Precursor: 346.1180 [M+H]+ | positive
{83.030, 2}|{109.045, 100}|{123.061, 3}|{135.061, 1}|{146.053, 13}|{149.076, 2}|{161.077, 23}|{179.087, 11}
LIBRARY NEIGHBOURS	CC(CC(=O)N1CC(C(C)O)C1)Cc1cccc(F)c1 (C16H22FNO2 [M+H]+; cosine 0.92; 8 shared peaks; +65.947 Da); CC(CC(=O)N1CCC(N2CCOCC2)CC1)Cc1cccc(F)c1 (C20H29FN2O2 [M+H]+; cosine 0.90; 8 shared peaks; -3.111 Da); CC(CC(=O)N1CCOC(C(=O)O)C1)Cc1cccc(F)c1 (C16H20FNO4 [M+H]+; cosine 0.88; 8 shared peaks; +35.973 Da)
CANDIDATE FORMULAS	C15H15F4N3O2 (+2.0 ppm), C13H21ClN5O2P (-4.1 ppm), C11H22Cl2FN5O2 (-7.9 ppm); 79 CHNOPSFCl formulas within 10 ppm
FORMULA	C15H15F4N3O2
FRAGMENTS	109.045 C7H6F+
SMILES	CC(CC(=O)NCc1nc(C(F)(F)F)no1)Cc1cccc(F)c1
INSTRUMENT	Bruker timsTOF Pro 2
COLLISION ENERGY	40 eV
CCS	170.1
